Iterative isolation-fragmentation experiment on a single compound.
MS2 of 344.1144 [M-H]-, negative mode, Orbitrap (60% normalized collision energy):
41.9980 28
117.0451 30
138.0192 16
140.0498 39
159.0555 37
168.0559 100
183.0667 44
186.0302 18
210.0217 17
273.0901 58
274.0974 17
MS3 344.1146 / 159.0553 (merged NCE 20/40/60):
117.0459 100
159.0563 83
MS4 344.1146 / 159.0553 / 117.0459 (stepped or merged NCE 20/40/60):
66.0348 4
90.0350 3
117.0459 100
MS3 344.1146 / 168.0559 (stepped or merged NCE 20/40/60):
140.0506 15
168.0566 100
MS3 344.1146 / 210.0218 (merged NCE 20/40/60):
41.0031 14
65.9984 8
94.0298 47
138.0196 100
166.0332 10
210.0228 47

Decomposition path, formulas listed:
C19H14N5O2-, minus C9H8N2O2 gives C10H6N3-
Elemental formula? C19H15N5O2
Common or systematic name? N-(3-{3-[3-(1H-PYRAZOL-5-YL)PHENYL]-1,2,4-OXADIAZOL-5-YL}PHENYL)ACETAMIDE
Can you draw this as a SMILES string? CC(=O)Nc1cccc(-c2nc(-c3cccc(-c4ccn[nH]4)c3)no2)c1
